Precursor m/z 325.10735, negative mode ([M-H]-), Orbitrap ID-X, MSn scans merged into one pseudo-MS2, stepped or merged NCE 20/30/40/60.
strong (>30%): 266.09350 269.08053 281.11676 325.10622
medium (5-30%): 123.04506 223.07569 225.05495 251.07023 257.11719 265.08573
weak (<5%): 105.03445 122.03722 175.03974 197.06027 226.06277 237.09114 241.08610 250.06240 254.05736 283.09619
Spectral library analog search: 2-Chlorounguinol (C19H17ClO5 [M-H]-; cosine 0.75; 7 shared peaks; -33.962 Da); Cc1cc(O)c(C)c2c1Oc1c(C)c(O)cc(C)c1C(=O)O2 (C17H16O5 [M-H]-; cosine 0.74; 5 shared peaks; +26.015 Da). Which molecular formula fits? C19H18O5. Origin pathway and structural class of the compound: Polyketides / Aromatic polyketides. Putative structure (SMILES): CC=C(C)c1cc(O)c(C)c2c1Oc1cc(O)cc(C)c1C(=O)O2. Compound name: Unguinol.
